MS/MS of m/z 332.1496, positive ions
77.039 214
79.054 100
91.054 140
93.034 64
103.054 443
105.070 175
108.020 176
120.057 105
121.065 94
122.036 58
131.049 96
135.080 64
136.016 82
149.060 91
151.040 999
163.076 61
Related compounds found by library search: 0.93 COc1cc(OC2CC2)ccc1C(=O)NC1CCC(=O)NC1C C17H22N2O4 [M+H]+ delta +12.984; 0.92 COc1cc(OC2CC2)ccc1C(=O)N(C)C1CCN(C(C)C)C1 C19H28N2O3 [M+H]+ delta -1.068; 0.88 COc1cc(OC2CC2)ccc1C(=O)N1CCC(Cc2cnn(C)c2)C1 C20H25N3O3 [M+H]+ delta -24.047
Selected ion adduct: [M+H-NH3]+
Neutral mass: 348.1685
Proposed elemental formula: C18H24N2O5
Product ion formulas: 151.040 C8H7O3+; 120.057 C8H8O+; 108.020 C6H4O2+; 105.070 C8H9+; 103.054 C8H7+; 91.054 C7H7+; 79.054 C6H7+; 77.039 C6H5+
Enter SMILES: COCC1(C(N)=O)CCCN1C(=O)c1ccc(OC2CC2)cc1OC
Which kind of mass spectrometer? Bruker timsTOF Pro 2
Collision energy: 60 eV
Collision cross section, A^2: 183.2
